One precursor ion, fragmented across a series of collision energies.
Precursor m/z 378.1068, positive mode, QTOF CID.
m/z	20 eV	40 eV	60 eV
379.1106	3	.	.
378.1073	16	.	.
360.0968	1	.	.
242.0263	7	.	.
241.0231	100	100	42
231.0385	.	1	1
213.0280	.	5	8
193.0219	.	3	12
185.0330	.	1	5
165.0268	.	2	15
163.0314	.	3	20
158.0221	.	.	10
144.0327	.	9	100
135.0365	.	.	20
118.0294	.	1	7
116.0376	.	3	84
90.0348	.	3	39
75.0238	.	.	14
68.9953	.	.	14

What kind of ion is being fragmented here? [M+H]+
What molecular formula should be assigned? C18H14F3N3O3
Proposed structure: COc1cc(C)ccc1NC(=O)c1ccc(-c2noc(C(F)(F)F)n2)cc1
